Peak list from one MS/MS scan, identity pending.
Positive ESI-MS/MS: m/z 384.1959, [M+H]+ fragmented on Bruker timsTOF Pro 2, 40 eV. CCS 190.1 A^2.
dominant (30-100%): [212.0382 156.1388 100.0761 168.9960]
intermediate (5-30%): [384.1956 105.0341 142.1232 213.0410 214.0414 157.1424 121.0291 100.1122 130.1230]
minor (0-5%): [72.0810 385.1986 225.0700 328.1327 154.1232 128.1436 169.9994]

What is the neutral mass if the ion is [M+H]+? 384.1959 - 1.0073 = 383.1886 Da.
Q: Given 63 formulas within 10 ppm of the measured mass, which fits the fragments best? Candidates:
C16H23F2N7O2 +1.3 ppm, 78%
C18H29N3O4S +1.9 ppm, 92%
C16H31F2N3OS2 +2.5 ppm, 81%
C13H30ClN7O2S +4.2 ppm, 85%
C19H22FN7O +4.3 ppm, 79%
best_formula=C18H29N3O4S ppm_error=+1.9 rdbe=6
Main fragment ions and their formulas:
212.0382 C9H10NO3S+, loss of C9H20N2O
168.9960 C7H5O3S+, loss of C11H25N3O
156.1388 C9H18NO+, loss of C9H12N2O3S
142.1232 C8H16NO+, loss of C10H14N2O3S
130.1230 C7H16NO+, loss of C11H14N2O3S
105.0341 C7H5O+, loss of C11H25N3O3S; benzoyl
100.1122 C6H14N+, loss of C12H16N2O4S
100.0761 C5H10NO+, loss of C13H20N2O3S; methylene-morpholinium
72.0810 C4H10N+, loss of C14H20N2O4S
Interpreted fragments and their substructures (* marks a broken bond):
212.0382 *C(=O)c1cccc(S(=O)(=O)N(C)C)c1
168.9960 *C(=O)c1cccc(S(*)(=O)=O)c1
156.1388 *CC1CN(CC(C)C)CCO1
142.1232 *C1CN(CC(C)C)CCO1
It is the C18H29N3O4S compound drawn as CC(C)CN1CCOC(CNC(=O)c2cccc(S(=O)(=O)N(C)C)c2)C1.
